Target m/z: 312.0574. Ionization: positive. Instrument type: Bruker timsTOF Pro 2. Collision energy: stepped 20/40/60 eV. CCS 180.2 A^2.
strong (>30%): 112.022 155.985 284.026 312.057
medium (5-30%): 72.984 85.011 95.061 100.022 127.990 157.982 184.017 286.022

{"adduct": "[M+H]+", "formula": "C13H14ClN3O2S", "smiles": "CCOc1ncc(C(=O)NCc2scnc2C)cc1Cl"}
